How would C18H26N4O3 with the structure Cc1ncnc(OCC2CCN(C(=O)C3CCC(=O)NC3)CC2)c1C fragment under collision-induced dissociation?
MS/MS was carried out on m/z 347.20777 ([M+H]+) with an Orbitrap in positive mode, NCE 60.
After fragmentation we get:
98.09666, 100 (C6H12N+)
125.07137, 15 (C6H9N2O+)
98.06059, 6 (C5H8NO+)
